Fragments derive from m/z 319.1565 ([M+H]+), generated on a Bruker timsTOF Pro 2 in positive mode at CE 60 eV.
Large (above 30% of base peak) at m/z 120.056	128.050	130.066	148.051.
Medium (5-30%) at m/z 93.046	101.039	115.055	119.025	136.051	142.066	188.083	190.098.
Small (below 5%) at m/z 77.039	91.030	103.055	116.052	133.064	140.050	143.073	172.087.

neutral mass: 318.1481
formula: C19H18N4O
fragments: 148.051 C7H6N3O+; 130.066 C9H8N+; 128.050 C9H6N+
smiles: O=C(Nc1cccnc1N1CCCC1)c1ccc2ccccc2n1
